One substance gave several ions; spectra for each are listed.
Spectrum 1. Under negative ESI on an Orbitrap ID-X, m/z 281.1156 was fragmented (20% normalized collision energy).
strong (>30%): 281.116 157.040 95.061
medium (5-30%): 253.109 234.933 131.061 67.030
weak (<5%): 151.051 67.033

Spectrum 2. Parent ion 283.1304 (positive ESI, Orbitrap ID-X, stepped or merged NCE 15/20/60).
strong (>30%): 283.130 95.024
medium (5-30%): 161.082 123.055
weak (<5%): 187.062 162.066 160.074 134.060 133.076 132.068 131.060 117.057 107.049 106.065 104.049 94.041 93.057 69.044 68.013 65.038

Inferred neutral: 282.1229 from 281.1156 as [M-H]-, 282.1231 from 283.1304 as [M+H]+
What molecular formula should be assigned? C14H14N6O
Formula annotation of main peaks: from the [M-H]- precursor, 95.061 C5H7N2-, 67.030 C3H3N2-
Molecular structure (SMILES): CCn1cc(C(=O)Nc2ccc(-n3ccnn3)cc2)cn1
